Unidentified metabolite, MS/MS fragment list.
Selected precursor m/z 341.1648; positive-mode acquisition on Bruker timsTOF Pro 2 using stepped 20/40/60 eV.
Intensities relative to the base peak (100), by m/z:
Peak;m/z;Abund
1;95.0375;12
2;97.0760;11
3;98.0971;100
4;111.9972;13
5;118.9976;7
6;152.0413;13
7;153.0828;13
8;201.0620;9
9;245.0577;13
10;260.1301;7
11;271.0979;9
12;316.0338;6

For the [M+H]+ case the neutral comes to 341.1648 - 1.0073 = 340.1575 Da.
A 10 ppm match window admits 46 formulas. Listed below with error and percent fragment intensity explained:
C15H24N4O3S +1.8 ppm, 88%
C13H26FN2O5P +3.5 ppm, 87%
C11H23F2N6O2P -3.8 ppm, 87%
C9H25N8O2PS +4.8 ppm, 87%
Parsimony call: C15H24N4O3S (+1.8 ppm, RDBE 6) beats C13H26FN2O5P, which covers the fragments equally but needs more heteroatom kinds.
Taking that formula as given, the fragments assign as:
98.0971 C6H12N+, loss of C9H13N3O3S
97.0760 C5H9N2+, loss of C10H16N2O3S
Candidate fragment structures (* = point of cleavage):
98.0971 *CC1CCCCN1*
97.0760 *Cn1cc(C)cn1
So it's C(C1CCCCN1C(=O)CN1CCCS1(=O)=O)n1cc(C)cn1, which fits C15H24N4O3S.
